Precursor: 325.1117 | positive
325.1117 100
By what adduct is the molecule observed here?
[M+H]+
Which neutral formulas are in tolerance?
C8H20Cl2F2N6O (+0.2 ppm), C17H16N4OS (-0.2 ppm), C18H22Cl2O (-1.1 ppm), C13H19ClF2N2O3 (-2.5 ppm), C16H20O5S (+3.9 ppm); 30 CHNOPSFCl formulas within 5 ppm
Formula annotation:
C17H16N4OS
Instrument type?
Orbitrap ID-X
Which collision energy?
NCE 20%
